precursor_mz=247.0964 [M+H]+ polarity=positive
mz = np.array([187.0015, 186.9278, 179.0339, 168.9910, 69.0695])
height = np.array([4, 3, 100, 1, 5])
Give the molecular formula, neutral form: C14H14O4
Looking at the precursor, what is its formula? C14H15O4+
For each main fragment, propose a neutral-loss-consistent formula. 179.0339 C9H7O4+, 69.0695 C5H9+
Which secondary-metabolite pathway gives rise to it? Shikimates and Phenylpropanoids / Coumarins
Compound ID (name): Prenyletin
Can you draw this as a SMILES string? CC(C)=CCOc1cc2oc(=O)ccc2cc1O
Most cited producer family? Asteraceae
Which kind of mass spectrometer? Orbitrap ID-X
CE: NCE 20%
